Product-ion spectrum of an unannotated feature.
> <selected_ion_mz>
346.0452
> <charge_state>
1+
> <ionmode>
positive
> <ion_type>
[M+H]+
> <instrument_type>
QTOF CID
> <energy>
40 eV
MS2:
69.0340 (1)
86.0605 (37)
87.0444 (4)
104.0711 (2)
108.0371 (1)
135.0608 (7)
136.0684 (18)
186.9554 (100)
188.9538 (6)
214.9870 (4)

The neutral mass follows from [M+H]+ as 346.0452 - 1.0073 = 345.0379 Da.
The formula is C14H17BrFNO3 (+1.0 ppm, RDBE 6).
Product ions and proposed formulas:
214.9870 C9H9BrF+, loss of C5H9NO3
186.9554 C7H5BrF+, loss of C7H13NO3
136.0684 C9H9F+, loss of C5H9BrNO3
135.0608 C9H8F+, loss of C5H10BrNO3
86.0605 C4H8NO+, loss of C10H10BrFO2
Portions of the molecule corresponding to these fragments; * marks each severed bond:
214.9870 *C(C)Cc1ccc(F)c(Br)c1
186.9554 *Cc1ccc(F)c(Br)c1
136.0684 *c1cc(CC(*)C)ccc1F
135.0608 *c1cc(CC(*)C)ccc1F
Record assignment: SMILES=CC(Cc1ccc(F)c(Br)c1)C(=O)NCCCC(=O)O; formula=C14H17BrFNO3
